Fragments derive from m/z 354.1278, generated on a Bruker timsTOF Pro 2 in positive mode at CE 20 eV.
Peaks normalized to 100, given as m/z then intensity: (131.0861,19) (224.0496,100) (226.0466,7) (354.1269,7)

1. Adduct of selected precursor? [M+H]+
2. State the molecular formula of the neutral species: C19H19N3O2S
3. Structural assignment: CS(=O)(=O)c1ccc2ncnc(NC3CCCc4ccccc43)c2c1
